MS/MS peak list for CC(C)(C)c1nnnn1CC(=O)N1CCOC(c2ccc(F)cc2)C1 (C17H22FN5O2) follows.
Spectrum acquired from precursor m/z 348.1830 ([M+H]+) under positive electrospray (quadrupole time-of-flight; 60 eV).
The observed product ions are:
```
"109.045","100" <C7H6F+>
"103.055","54"
"123.061","42" <C8H8F+>
"135.055","31"
"86.061","21" <C4H8NO+>
"136.057","20" <C8H7FN+>
"148.057","16" <C9H7FN+>
"164.088","14" <C10H11FN+>
"149.064","11" <C9H8FN+>
"77.040","11"
"115.055","10"
"146.054","9" <C10H7F+>
"85.053","9" <C2H5N4+>
"122.051","9"
"133.046","9" <C9H6F+>
"83.030","9"
```
CCS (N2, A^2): 191.1
